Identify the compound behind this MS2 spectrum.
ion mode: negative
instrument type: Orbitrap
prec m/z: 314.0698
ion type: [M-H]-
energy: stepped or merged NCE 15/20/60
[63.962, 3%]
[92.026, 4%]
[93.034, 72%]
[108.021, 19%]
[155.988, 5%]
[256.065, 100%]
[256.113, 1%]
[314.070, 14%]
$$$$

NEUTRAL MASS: 315.0777
PRECURSOR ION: C13H16NO6S-
FRAGMENTS: 256.065 C11H14NO4S-, 155.988 C6H4O3S-, 93.034 C6H5O-
FORMULA: C13H17NO6S
RDBE: 6
GROUPS: carboxylic acid; sulfonamide; benzene ring
SMILES: CC1(NS(=O)(=O)c2ccc(OCC(=O)O)cc2)CCOC1
